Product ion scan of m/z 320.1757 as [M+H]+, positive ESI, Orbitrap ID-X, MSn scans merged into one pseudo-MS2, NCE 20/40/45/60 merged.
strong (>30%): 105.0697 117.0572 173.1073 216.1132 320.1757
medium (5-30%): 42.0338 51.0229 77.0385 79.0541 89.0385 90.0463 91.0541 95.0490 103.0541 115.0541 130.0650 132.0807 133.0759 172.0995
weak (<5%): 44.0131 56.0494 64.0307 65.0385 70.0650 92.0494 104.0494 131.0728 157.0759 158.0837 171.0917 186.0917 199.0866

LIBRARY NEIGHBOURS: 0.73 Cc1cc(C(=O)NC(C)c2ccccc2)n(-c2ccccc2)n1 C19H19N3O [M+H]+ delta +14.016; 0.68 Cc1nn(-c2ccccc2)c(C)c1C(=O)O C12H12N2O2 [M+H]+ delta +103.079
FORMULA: C20H21N3O
FRAGMENTS: 216.1132 C12H14N3O+; 173.1073 C11H13N2+; 117.0572 C8H7N+
DIAGNOSTIC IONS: 91.0541 = benzyl/tropylium, 77.0385 = phenyl
RDBE: 12
GROUPS: amide; benzene ring; pyrazole
NAME: 4-(3,5-dimethylpyrazol-1-yl)-N-(1-phenylethyl)benzamide
SMILES: Cc1cc(C)n(-c2ccc(C(=O)NC(C)c3ccccc3)cc2)n1
